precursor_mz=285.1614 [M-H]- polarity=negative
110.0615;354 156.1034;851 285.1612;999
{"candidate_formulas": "C17H22N2O2 (+1.9 ppm), C7H23FN8OS (-4.5 ppm), C10H19FN8O (+7.3 ppm); 16 CHNOPSFCl formulas within 10 ppm", "formula": "C17H22N2O2", "fragments": "156.1034 C8H14NO2-, 110.0615 C6H8NO-", "smiles": "CCOC1CC(C(=O)N(C)Cc2cccc3[nH]ccc23)C1", "instrument": "Bruker timsTOF Pro 2", "collision_energy": "20 eV", "ccs": "175.6"}
